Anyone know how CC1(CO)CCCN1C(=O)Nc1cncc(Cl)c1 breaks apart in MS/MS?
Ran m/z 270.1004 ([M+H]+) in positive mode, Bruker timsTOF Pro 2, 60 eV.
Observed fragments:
76.019   11 "C5H2N+"
91.030   36 "C5H3N2+"
93.045   5 "C5H5N2+"
99.995   20
111.996   17 "C5H3ClN+"
119.025   86 "C6H3N2O+"
127.007   3 "C5H4ClN2+"
129.022   8 "C5H6ClN2+"
137.035   2
155.002   100 "C6H4ClN2O+"
